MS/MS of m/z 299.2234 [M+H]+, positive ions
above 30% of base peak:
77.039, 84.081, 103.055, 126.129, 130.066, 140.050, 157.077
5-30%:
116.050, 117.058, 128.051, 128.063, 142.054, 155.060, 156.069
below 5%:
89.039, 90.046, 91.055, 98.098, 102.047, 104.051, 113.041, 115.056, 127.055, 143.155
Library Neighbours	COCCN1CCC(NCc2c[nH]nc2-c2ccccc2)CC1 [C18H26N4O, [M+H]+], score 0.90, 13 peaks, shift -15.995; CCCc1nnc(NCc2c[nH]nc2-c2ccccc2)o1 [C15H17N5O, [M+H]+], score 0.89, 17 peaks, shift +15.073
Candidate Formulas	C18H26N4 (+1.3 ppm), C15H27FN4O (-2.6 ppm), C8H24F2N10 (+2.6 ppm); 6 CHNOPSFCl formulas within 10 ppm
Formula	C18H26N4
Diagnostic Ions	84.081 = tetrahydropyridinium (piperidine type), 77.039 = phenyl
Smiles	CC(C)N1CCC(NCc2c[nH]nc2-c2ccccc2)CC1
Instrument	Bruker timsTOF Pro 2
Collision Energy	60 eV
Ccs	167.9
